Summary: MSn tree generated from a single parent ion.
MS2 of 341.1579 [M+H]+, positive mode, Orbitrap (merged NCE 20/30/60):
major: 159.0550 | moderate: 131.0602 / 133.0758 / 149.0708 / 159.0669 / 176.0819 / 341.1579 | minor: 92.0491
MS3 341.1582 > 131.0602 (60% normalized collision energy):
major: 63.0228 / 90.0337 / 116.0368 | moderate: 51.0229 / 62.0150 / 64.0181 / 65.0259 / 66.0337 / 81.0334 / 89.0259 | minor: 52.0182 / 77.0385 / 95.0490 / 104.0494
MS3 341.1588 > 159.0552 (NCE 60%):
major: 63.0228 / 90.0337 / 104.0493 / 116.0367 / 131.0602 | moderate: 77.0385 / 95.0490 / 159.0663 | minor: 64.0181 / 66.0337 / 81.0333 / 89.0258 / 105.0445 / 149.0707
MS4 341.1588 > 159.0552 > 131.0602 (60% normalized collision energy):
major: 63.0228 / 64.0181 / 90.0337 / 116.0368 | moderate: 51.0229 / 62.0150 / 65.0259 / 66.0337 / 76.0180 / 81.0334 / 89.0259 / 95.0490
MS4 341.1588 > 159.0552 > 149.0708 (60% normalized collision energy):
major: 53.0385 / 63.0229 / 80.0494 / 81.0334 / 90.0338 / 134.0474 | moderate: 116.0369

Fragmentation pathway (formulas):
C16H20F3N4O+ -(C8H13F3N2O)-> C8H7N2+
C16H20F3N4O+ -(C7H13F3N2)-> C9H7N2O+ -(CO)-> C8H7N2+
What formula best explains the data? C16H19F3N4O. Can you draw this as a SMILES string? Cn1cnc2cc(C(=O)NC3CCN(CC(F)(F)F)CC3)ccc21.
